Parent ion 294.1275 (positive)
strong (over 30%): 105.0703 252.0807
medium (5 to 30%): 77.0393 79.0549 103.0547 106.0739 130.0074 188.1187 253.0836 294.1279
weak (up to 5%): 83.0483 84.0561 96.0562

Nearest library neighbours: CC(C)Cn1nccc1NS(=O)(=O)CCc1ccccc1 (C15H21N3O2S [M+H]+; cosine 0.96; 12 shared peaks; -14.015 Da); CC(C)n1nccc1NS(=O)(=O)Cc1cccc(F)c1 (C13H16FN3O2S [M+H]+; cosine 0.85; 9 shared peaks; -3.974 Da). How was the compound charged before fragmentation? [M+H]+. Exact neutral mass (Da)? 293.1198. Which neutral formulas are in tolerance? C14H19N3O2S (+1.5 ppm), C11H18ClF2N5 (-5.7 ppm), C6H15F4N7O2 (-7.2 ppm), C6H18ClF2N7O2 (+8.1 ppm), C7H19F3N5O2P (-8.9 ppm); 28 CHNOPSFCl formulas within 10 ppm. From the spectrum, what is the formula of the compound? C14H19N3O2S. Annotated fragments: 252.0807 C11H14N3O2S+; 105.0703 C8H9+; 103.0547 C8H7+; 79.0549 C6H7+; 77.0393 C6H5+. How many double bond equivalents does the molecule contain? 7. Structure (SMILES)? CC(C)n1nccc1NS(=O)(=O)CCc1ccccc1. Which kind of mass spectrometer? Bruker timsTOF Pro 2. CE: 20/40/60 eV combined. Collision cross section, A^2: 164.1.
